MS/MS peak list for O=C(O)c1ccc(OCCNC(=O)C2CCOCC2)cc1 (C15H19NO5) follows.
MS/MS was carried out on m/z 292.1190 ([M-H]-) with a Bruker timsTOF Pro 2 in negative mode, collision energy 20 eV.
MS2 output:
"Product m/z","Relative %","annotation"
"93.0352","65","C6H5O-"
"137.0243","100","C7H5O3-"
"248.1285","6","C14H18NO3-"
"292.1198","55","C15H18NO5-"
Collision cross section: 168.9
